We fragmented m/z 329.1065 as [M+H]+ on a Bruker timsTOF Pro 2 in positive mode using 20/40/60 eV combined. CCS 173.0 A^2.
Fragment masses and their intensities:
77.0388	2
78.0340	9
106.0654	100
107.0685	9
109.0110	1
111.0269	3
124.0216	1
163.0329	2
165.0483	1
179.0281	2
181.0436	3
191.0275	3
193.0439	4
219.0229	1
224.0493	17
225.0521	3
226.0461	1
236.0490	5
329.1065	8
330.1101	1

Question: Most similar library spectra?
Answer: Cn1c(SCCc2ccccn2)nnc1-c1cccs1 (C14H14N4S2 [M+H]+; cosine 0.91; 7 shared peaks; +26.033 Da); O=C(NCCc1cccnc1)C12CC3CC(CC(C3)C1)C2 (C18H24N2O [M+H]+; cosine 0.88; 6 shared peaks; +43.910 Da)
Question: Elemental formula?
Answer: C16H16N4O2S
Question: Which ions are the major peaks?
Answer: 236.0490 C10H10N3O2S+; 224.0493 C9H10N3O2S+; 193.0439 C9H9N2OS+; 106.0654 C7H8N+; 78.0340 C5H4N+
Question: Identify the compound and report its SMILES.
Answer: Cc1oc(C(N)=O)cc1-c1csc(NCCc2ccccn2)n1
